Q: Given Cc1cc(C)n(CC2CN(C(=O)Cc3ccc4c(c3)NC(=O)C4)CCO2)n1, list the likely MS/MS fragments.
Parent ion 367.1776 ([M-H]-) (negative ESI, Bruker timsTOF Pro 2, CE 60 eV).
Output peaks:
Peak m/z	rel_int	label
95.0619	1000	C5H7N2-
144.0457	468	C9H6NO-
172.0397	392	C10H6NO2-
145.0524	265
146.0600	166	C9H8NO-
118.0653	82	C8H8N-
171.0293	47
158.0601	34	C10H8NO-
116.0516	29	C8H6N-
172.0768	22	C11H10NO-
Collision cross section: 186.3
